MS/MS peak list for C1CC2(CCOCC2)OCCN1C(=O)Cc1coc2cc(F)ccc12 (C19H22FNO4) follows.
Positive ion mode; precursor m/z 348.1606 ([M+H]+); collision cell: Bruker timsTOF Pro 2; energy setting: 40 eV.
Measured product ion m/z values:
**> 30 %** 232.0773 189.0349 163.0554 149.0400 74.0599
**5–30 %** 221.0613 220.0767 93.0702 91.0545 81.0698 79.0540 77.0385
**≤ 5 %** 250.0877 208.0770 204.0813 177.0342 161.0394 133.0461 100.0393 67.0545
